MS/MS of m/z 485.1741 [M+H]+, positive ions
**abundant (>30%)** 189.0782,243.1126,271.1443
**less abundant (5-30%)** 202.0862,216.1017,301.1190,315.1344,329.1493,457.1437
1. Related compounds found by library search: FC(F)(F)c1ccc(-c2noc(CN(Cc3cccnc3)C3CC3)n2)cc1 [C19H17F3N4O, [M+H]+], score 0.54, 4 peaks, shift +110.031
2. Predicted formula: C25H28N2O6S
3. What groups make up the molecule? ester, sulfone, methoxy, benzene ring, pyridine, piperidine
4. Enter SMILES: CCOC(=O)C1CCCN(c2c(S(=O)(=O)c3ccccc3)cnc3cc(OC)c(OC)cc23)C1
5. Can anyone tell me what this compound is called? ethyl 1-[3-(benzenesulfonyl)-6,7-dimethoxyquinolin-4-yl]piperidine-3-carboxylate
6. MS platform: Orbitrap ID-X
7. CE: NCE 60%
